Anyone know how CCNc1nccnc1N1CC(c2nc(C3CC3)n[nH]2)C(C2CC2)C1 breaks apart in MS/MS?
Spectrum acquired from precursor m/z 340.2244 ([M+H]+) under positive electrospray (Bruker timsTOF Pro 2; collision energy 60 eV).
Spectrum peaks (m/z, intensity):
Mz 81.045 Int 63
Mz 108.056 Int 63
Mz 110.072 Int 45
Mz 121.051 Int 78
Mz 122.072 Int 49
Mz 135.067 Int 100
Mz 136.075 Int 79
Mz 136.087 Int 51
Mz 148.087 Int 45
Mz 160.087 Int 72
Mz 174.103 Int 47
